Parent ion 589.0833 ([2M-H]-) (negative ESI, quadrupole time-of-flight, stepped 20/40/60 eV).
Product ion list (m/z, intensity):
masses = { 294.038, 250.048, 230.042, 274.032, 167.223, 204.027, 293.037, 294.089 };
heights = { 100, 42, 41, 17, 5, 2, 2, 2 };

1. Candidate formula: C14H8F3NO3
2. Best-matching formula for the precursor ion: C28H15F6N2O6-
3. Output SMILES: O=C(O)c1cccc(C(=O)Nc2cc(F)c(F)cc2F)c1
